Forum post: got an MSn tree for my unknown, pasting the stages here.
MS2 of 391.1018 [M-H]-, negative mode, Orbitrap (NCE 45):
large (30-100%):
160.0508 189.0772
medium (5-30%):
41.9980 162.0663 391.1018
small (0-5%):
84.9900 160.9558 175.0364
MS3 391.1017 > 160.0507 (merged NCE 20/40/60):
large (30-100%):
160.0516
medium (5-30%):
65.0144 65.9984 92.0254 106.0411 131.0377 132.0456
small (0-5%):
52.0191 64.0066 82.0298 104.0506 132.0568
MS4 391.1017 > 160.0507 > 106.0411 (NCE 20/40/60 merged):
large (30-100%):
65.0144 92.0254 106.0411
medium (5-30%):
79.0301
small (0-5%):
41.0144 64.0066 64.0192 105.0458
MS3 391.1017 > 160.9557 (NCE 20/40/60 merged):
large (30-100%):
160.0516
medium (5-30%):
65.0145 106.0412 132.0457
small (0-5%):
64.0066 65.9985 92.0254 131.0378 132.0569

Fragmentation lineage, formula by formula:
C18H14F3N4O3- -(C10H8F3NO2)-> C8H6N3O- -(C3H2O)-> C5H4N3-
So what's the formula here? C18H15F3N4O3
Structural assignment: O=C(Cc1ccc(OC(F)(F)F)cc1)N1CCc2nc3cc[nH]n3c(=O)c2C1
Identified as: 7-{2-[4-(trifluoromethoxy)phenyl]acetyl}-5,6,7,8-tetrahydropyrazolo[1,5-a]pyrido[4,3-d]pyrimidin-9(1H)-one
